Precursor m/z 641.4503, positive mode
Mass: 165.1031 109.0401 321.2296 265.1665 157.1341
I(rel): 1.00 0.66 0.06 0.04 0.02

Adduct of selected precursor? [2M+H]+. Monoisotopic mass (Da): 320.2212. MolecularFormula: C17H28N4O2. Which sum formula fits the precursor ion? C34H57N8O4+. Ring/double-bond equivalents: 6. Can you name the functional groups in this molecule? amide; tertiary amine; piperazine; pyrazole. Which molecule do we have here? 9-(1-tert-butyl-3-methyl-1H-pyrazole-4-carbonyl)-6-methyl-2-oxa-6,9-diazaspiro[4.5]decane. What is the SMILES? Cc1nn(C(C)(C)C)cc1C(=O)N1CCN(C)C2(CCOC2)C1. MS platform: Bruker timsTOF Pro 2. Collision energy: 60 eV. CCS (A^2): 258.4.
